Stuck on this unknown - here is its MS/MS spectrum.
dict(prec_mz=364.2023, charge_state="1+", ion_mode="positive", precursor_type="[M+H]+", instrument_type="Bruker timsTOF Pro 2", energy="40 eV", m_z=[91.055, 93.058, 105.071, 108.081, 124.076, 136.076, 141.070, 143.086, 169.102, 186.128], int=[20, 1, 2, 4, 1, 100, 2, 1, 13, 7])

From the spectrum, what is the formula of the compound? C22H25N3O2. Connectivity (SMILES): Cc1cc(C)c(CNC(=O)N2C3C=C(c4ccccc4)CC2CC3)c(=O)[nH]1.
